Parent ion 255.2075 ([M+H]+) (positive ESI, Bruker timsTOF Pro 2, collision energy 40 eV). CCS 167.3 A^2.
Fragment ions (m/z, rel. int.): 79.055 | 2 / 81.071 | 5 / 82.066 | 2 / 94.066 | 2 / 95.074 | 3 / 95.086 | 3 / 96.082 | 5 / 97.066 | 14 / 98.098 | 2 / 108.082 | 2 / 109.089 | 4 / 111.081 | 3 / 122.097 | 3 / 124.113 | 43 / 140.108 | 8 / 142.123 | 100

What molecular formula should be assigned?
C14H26N2O2
Translate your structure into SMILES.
CC(O)C1CCN(CC(=O)NC2CCCC2)CC1
